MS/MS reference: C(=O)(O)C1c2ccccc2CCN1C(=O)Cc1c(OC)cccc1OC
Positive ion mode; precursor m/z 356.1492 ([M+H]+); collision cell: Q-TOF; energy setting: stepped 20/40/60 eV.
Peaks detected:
77.039 (9) "C6H5+", 91.055 (59) "C7H7+", 93.070 (12) "C7H9+", 103.055 (4) "C8H7+", 105.070 (3) "C8H9+", 117.057 (3) "C8H7N+", 121.065 (8) "C8H9O+", 123.081 (7) "C8H11O+", 132.081 (74) "C9H10N+", 151.076 (100) "C9H11O2+", 178.087 (86) "C10H12NO2+", 356.150 (16) "C20H22NO5+"
Ion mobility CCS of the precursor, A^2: 180.2
